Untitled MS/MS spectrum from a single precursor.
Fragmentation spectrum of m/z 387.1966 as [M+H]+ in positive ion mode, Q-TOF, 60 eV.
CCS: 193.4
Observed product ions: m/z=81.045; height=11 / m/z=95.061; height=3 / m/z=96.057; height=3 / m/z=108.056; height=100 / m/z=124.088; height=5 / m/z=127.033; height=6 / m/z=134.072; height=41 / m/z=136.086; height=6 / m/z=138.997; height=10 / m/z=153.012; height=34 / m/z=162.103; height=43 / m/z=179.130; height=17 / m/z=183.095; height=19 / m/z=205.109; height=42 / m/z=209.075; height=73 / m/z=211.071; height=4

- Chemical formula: C19H26N6OS
- Compound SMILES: C1(CC)CCc2nc(NC(=O)NC3CCN(c4cccnn4)CC3)sc2C1
